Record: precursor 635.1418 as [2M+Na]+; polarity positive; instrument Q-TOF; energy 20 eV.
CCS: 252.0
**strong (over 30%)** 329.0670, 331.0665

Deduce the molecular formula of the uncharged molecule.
C15H15ClN2O3
